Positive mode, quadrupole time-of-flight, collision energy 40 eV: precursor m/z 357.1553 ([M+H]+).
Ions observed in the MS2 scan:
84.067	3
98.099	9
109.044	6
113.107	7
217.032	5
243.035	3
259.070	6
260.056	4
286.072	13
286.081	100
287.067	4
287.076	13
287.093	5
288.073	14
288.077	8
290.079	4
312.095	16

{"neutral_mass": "356.1471", "precursor_ion": "C19H22FN4S+", "fragments": "312.095 C17H15FN3S+; 286.081 C15H13FN3S+; 113.107 C6H13N2+", "neutral_losses": "C2H7N (dimethylamine or ethylamine) to 312.095", "diagnostic_ions": "109.044 = fluorobenzyl", "formula": "C19H21FN4S", "rdbe": "11", "groups": "tertiary amine, aniline nitrogen, benzene ring, piperazine, thiophene, pyrimidine, aryl fluoride", "smiles": "CCN1CCN(c2ncnc3sc(C)c(-c4ccc(F)cc4)c23)CC1"}
